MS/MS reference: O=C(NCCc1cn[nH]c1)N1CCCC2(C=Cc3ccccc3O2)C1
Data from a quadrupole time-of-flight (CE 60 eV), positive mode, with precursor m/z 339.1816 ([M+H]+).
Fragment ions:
intense (over 30%):
80.0503 [C5H6N+]; 82.0654 [C5H8N+]; 91.0547 [C7H7+]; 107.0497 [C7H7O+]; 108.0814 [C7H10N+]; 109.0891 [C7H11N+]; 128.0626 [C10H8+]; 129.0702 [C10H9+]; 131.0501 [C9H7O+]; 157.0655 [C11H9O+]
moderate (5 to 30%):
77.0389 [C6H5+]; 83.0732 [C5H9N+]; 94.0656 [C6H8N+]; 144.0577; 172.0763 [C11H10NO+]; 202.1229 [C13H16NO+]
